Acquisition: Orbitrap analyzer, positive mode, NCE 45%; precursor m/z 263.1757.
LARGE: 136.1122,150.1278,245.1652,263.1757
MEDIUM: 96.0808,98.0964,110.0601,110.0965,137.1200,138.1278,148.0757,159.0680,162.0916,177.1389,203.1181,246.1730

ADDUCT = [M+H]+
PRECURSOR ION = C15H23N2O2+
NEUTRAL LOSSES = H2O (water) to 245.1652
FORMULA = C15H22N2O2
GROUPS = lactam; piperidine
NAME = Oxysophocarpine
SMILES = O=C1C=CCC2C3CCC[N+]4([O-])CCCC(CN12)C34
MAIN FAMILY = Fabaceae
